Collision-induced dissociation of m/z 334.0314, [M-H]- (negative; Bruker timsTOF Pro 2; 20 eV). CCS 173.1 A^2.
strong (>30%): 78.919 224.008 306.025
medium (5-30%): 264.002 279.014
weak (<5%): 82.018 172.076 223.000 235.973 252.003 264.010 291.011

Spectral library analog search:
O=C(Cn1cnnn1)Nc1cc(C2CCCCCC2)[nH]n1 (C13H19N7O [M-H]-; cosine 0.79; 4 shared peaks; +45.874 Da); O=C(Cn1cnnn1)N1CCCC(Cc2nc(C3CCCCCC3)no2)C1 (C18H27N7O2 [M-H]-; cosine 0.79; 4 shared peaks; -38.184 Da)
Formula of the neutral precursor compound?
C13H14BrN5O
Annotated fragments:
264.002 C12H11BrNO-; 224.008 C10H11BrN-; 78.919 Br-
Tentative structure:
Cc1cc(Br)c2c(c1)CN(C(=O)Cn1cnnn1)CC2
Best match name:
1-(5-bromo-7-methyl-1,2,3,4-tetrahydroisoquinolin-2-yl)-2-(1H-1,2,3,4-tetrazol-1-yl)ethan-1-one
